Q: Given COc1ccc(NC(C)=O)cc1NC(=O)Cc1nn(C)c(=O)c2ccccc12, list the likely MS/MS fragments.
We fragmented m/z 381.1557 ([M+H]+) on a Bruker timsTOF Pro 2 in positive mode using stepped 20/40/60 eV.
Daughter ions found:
# over 30%
181.098 [C9H13N2O2+], 201.066 [C11H9N2O2+], 173.072 [C10H9N2O+], 146.061 [C9H8NO+]
# 5 to 30%
139.088 [C7H11N2O+], 124.064, 155.061 [C10H7N2+], 145.052, 107.061 [C6H7N2+], 108.069 [C6H8N2+], 140.071, 381.160 [C20H21N4O4+], 116.051 [C8H6N+], 108.044, 145.077 [C9H9N2+], 339.144, 91.056 [C7H7+]
# up to 5%
144.045 [C9H6NO+], 166.074 [C8H10N2O2+], 128.051
Ion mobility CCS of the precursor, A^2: 185.0
